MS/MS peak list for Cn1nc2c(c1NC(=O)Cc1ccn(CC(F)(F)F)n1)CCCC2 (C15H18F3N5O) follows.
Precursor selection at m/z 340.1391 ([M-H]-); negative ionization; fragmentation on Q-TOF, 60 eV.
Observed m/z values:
"Product m/z","INTENSITY"
"75.024","25"
"76.020","23"
"79.030","25"
"80.039","16"
"95.031","31"
"96.026","4"
"99.037","10"
"103.031","62"
"106.017","11"
"107.049","7"
"122.028","11"
"123.036","10"
"135.080","100"
"143.042","4"
"148.088","9"
"149.013","2"
"150.103","17"
